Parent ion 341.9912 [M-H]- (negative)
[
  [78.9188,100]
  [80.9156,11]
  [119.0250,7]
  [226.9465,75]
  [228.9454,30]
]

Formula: C12H14BrN3O2S
Diagnostic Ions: 78.9188 = bromide
Smiles: Cc1cc(Br)oc1C(=O)Nc1nnc(C(C)(C)C)s1
Instrument: Bruker timsTOF Pro 2
Collision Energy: 40 eV
Ccs: 176.2
